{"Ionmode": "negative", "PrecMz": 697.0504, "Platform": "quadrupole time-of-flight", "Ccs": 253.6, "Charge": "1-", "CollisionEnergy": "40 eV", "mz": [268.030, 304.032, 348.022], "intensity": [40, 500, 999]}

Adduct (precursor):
[2M-H]-
Neutral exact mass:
349.0290
Which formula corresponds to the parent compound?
C12H15NO7S2
Assigned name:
4-[(1,1-dioxo-1lambda6-thiolan-3-yl)sulfamoyl]-3-methoxybenzoic acid
Output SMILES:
COc1cc(C(=O)O)ccc1S(=O)(=O)NC1CCS(=O)(=O)C1
